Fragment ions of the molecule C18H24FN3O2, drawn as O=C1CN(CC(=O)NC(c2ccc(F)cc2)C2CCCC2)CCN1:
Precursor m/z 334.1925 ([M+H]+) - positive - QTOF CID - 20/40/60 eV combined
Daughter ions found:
85.0767   59
109.0455   1000
113.0717   47
130.0985   102
135.0616   37
158.0935   116
177.1084   292
306.1983   77
CCS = 189.5
